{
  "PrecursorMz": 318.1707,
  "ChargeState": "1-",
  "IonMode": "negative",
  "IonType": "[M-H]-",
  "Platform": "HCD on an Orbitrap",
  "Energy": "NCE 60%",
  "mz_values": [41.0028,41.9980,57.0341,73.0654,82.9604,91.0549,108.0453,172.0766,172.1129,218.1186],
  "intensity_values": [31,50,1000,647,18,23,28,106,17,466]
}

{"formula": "C18H25NO4", "smiles": "OC(=O)C1(Cc2ccccc2)CCN(C(=O)OC(C)(C)C)CC1", "name": "4-Benzyl-1-(tert-butoxycarbonyl)piperidine-4-carboxylic acid"}
